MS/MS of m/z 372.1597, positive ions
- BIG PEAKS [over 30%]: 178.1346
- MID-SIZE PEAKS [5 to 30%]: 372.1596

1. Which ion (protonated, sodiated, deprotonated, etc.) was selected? [M+H]+
2. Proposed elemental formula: C19H22ClN5O
3. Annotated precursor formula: C19H23ClN5O+
4. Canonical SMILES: Cn1nccc1C1CCCN(CCc2nc(-c3cccc(Cl)c3)no2)C1
5. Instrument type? Bruker timsTOF Pro 2
6. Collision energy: 20 eV
7. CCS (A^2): 190.5
